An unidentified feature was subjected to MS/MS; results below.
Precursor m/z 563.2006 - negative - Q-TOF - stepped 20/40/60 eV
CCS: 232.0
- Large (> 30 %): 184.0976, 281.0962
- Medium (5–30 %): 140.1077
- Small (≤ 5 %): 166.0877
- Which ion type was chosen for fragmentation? [2M-H]-
- Write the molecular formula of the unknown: C13H18N2O3S
- Known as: 3-{methyl[(1,3-thiazol-4-yl)methyl]carbamoyl}cyclohexane-1-carboxylic acid
- Give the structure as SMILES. C(=O)(O)C1CCCC(C(=O)N(C)Cc2cscn2)C1
